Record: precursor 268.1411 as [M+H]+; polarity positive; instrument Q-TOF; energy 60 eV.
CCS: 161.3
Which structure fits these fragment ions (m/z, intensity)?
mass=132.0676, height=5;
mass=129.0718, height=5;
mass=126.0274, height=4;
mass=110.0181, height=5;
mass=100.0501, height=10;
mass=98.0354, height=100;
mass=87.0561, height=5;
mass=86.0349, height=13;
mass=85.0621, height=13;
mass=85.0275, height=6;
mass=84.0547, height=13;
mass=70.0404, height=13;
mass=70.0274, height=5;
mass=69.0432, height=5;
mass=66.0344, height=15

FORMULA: C11H17N5O3
GROUPS: methoxy
SMILES: n1c(COC)noc1Cn1cnn(C(C)(C)C)c1=O
